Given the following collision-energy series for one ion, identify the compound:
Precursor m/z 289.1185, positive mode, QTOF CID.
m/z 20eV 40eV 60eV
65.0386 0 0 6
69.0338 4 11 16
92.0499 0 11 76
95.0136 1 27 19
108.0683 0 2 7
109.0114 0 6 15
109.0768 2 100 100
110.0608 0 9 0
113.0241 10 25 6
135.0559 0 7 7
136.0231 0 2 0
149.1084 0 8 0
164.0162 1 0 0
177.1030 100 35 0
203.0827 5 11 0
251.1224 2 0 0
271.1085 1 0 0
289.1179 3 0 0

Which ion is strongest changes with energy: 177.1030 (C10H13N2O+) at the low end, 109.0768 (C6H9N2+) at the high end.
1. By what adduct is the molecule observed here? [M+H]+
2. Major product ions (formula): 203.0827 C11H11N2O2+; 177.1030 C10H13N2O+; 113.0241 C5H5O3+; 109.0768 C6H9N2+; 95.0136 C5H3O2+; 92.0499 C6H6N+; 69.0338 C4H5O+
3. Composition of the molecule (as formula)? C15H16N2O4
4. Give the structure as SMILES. N(C(=O)C1CC1)c1cccc(NC(=O)C2(C(=O)O)CC2)c1
